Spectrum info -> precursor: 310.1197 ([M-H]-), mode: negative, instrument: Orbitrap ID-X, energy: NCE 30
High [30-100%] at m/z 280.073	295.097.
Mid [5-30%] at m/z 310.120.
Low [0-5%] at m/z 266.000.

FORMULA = C17H17N3O3
GROUPS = methoxy, aniline nitrogen, benzene ring, pyrimidine
SMILES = COc1cc(Nc2ncnc3ccccc23)cc(OC)c1OC
